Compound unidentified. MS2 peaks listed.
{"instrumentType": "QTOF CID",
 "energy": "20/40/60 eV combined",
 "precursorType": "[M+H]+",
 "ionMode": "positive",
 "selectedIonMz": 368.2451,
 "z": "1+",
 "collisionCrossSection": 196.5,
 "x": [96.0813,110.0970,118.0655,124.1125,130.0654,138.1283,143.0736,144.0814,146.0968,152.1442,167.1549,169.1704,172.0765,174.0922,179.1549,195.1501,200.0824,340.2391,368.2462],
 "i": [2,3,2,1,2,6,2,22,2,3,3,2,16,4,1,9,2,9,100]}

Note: [M+H]+ assumed; M = 368.2451 - 1.0073 = 367.2378 Da.
There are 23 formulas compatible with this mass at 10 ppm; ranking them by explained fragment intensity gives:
C21H29N5O +1.7 ppm, 100%
C18H30FN5O2 -1.4 ppm, 80%
C19H34N3O2P -2.8 ppm, 70%
C18H33N5OS -7.5 ppm, 70%
The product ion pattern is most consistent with C21H29N5O (mass error +1.7 ppm, RDBE 10).
Consistent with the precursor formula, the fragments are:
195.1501 C11H19N2O+, loss of C10H11N3
174.0922 C11H12NO+, loss of C10H18N4
138.1283 C9H16N+, loss of C12H14N4O
Substructure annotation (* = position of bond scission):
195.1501 *C(=O)N1CCCC2(CCN(C)CC2)C1
Note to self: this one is Cc1c(CC(=O)N2CCCC3(CCN(C)CC3)C2)nnn1-c1ccccc1, C21H29N5O.
